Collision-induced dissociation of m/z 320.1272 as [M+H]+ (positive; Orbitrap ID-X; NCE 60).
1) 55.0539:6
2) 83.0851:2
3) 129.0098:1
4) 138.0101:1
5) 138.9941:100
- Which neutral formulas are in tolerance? C15H18ClN5O (-0.2 ppm), C11H23ClFNO6 (+0.4 ppm), C8H17F4N7S (-1.0 ppm), C10H15F2N7O3 (-1.6 ppm); 25 CHNOPSFCl formulas within 5 ppm
- Based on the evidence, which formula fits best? C15H18ClN5O
- Rings/DBs: 9
- Structure, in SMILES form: O=C(NCc1nnnn1C1CCCCC1)c1ccccc1Cl
